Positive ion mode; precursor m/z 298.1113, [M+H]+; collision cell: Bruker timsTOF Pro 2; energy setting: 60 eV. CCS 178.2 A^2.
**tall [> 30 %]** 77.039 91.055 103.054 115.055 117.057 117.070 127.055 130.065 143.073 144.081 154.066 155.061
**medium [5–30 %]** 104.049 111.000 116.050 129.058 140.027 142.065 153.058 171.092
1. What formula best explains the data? C17H16ClN3
2. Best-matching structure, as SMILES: Cc1cccc(-c2[nH]ncc2CNc2ccc(Cl)cc2)c1
